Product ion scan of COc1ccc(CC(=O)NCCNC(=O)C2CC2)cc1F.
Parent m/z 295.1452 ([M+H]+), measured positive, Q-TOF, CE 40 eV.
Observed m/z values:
strong (>30%): 112.076 [C6H10NO+] 139.056 [C8H8FO+] 210.094 [C11H13FNO2+]
medium (5-30%): 194.086 [C10H11FN2O+] 209.109 [C11H14FN2O+]
weak (<5%): 69.034 [C4H5O+] 77.040 111.092 [C6H11N2+]
CCS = 173.5
